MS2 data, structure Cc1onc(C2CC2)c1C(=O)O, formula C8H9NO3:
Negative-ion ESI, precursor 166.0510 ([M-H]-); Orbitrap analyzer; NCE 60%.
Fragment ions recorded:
Mass: 82.029 78.034 65.998 64.019 55.018 52.019 41.003 40.019
Int.: 1.00 0.03 0.29 0.05 0.40 0.06 0.17 0.42
